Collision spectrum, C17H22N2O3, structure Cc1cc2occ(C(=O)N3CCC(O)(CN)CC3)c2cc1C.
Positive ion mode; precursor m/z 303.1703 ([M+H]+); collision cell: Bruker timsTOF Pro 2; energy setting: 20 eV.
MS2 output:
84.081;9 | 96.081;23 | 113.108;3 | 173.061;100 | 256.134;25 | 268.133;11 | 285.160;81 | 303.171;35
